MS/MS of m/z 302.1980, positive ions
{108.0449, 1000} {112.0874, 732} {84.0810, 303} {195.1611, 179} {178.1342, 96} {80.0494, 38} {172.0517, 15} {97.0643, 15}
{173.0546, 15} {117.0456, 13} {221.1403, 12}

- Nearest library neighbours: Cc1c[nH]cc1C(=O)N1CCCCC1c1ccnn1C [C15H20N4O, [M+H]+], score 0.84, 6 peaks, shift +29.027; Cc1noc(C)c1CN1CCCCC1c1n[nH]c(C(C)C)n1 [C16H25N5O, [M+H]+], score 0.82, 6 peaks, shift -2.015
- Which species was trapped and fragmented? [M+H]+
- Formulas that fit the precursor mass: C8H25ClFN9 (+0.6 ppm), C16H23N5O (+1.5 ppm), C14H28N3O2P (-4.0 ppm), C11H23F4N5 (+5.9 ppm), C10H25F2N5O3 (-6.1 ppm); 10 CHNOPSFCl formulas within 10 ppm
- Based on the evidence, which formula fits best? C16H23N5O
- Which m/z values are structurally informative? 84.0810 = tetrahydropyridinium (piperidine type)
- SMILES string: Cc1[nH]ccc1C(=O)N1CCCCC1c1n[nH]c(C(C)C)n1
- Name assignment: 1-(2-methyl-1H-pyrrole-3-carbonyl)-2-[5-(propan-2-yl)-1H-1,2,4-triazol-3-yl]piperidine
- MS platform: Bruker timsTOF Pro 2
- Energy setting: 40 eV
- Collision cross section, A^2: 171.6
